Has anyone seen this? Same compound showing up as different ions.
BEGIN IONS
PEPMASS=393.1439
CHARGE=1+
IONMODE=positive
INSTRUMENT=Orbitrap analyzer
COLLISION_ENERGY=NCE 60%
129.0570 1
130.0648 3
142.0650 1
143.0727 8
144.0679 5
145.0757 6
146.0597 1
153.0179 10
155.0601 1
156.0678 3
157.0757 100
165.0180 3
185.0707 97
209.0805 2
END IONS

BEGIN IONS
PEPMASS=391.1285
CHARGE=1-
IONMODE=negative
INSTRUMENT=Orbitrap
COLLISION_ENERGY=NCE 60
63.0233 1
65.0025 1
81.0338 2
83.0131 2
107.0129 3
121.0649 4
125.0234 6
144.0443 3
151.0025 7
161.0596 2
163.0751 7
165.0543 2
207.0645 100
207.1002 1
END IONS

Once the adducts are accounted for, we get 392.1366 from 393.1439 as [M+H]+; 392.1358 from 391.1285 as [M-H]-.
Which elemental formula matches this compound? C22H20N2O5. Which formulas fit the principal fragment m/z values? from the [M-H]- precursor, 207.0645 C11H11O4-; 163.0751 C10H11O2-; 151.0025 C7H3O4-; 125.0234 C6H5O3-; 121.0649 C8H9O-. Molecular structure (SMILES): CC1(C)CC(=O)c2c(O)cc(OCC(=O)Nc3cccc4ncccc34)cc2O1.
